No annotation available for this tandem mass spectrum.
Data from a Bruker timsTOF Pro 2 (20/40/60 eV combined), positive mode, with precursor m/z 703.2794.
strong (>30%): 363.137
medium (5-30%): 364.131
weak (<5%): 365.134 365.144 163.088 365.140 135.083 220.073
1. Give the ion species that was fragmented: [2M+Na]+
2. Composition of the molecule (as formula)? C16H24N2O4S
3. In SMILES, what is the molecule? COc1ccc(CN(C)C(=O)CC2CS(=O)(=O)CCN2)cc1C
